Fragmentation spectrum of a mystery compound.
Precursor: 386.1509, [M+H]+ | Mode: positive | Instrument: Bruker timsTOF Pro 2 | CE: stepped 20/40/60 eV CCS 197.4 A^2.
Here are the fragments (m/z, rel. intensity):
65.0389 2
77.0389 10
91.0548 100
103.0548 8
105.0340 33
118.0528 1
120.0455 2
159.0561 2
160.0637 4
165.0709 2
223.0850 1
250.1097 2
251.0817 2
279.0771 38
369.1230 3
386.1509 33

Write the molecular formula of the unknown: C23H19N3O3. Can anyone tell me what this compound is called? N-benzyl-3-[(5-phenyl-1,3,4-oxadiazol-2-yl)methoxy]benzamide. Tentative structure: O=C(NCc1ccccc1)c1cccc(OCc2nnc(-c3ccccc3)o2)c1.
